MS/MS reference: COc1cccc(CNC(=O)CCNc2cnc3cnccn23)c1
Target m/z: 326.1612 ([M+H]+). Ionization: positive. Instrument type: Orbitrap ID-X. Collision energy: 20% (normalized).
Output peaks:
+++, over 30% at m/z 326.1609 [C17H20N5O2+].
++, 5 to 30% at m/z 108.0554 147.0664 [C7H7N4+].
+, up to 5% at m/z 121.0646 [C8H9O+].
